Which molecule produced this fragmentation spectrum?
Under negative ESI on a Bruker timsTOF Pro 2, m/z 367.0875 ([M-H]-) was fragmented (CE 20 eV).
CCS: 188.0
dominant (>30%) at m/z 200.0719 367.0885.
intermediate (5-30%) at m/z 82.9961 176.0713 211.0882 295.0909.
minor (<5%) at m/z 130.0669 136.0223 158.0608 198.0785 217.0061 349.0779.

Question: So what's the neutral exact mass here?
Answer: 368.0943
Question: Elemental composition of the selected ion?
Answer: C18H15N4O3S-
Question: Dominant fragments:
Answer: 176.0713 C10H10NO2-, 82.9961 C4H3S-
Question: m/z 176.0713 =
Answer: C10H10NO2-
Question: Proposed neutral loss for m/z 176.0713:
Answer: C8H5N3OS
Question: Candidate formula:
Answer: C18H16N4O3S
Question: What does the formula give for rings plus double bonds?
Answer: 13
Question: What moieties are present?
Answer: carboxylic acid; amide; benzene ring; thiophene
Question: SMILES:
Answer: O=C(O)C1Cc2ccccc2CN1C(=O)c1cn(Cc2cccs2)nn1
